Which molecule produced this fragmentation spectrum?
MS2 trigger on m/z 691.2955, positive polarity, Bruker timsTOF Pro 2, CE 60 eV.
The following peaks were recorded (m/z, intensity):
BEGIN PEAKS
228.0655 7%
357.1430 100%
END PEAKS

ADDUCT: [2M+Na]+
FORMULA: C17H22N2O5
NAME: 1-{2-[2-(4-hydroxyphenyl)-N-methylacetamido]acetyl}piperidine-3-carboxylic acid
SMILES: CN(CC(=O)N1CCCC(C(=O)O)C1)C(=O)Cc1ccc(O)cc1
